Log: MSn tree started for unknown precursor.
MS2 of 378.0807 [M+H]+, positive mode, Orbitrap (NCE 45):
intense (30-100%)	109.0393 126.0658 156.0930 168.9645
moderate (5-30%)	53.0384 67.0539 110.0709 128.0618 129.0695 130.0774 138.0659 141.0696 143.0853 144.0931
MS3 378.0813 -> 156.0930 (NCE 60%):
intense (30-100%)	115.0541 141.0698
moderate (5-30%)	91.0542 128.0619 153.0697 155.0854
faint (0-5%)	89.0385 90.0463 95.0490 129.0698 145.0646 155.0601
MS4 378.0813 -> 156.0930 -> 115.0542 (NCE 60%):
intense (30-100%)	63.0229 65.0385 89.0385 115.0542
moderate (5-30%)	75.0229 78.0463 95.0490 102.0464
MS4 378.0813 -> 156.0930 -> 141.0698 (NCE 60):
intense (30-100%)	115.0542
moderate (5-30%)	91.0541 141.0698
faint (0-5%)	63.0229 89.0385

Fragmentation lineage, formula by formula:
C17H21BrN3O2+ -(C5H9BrN3O2)-> C12H12+ -(C3H5)-> C9H7+
C17H21BrN3O2+ -(C5H9BrN3O2)-> C12H12+ -(CH3)-> C11H9+
1. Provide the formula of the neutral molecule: C17H20BrN3O2
2. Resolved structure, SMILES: C1(CNc2nnc(C3CC3)o2)(c2cccc(Br)c2)CCOCC1
